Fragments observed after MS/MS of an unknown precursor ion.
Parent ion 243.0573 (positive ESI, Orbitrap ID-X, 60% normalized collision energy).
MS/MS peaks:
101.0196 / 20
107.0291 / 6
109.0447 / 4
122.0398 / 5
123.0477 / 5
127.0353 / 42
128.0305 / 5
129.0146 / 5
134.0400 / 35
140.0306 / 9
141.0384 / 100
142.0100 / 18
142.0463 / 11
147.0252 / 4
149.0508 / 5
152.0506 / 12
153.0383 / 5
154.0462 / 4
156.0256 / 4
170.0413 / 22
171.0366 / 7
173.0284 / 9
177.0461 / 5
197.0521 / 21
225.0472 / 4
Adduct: [M+H]+
Neutral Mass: 242.0503
Precursor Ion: C10H9F2N2O3+
Formula: C10H8F2N2O3
Smiles: O=C(O)c1cc(N2CCNC2=O)c(F)cc1F
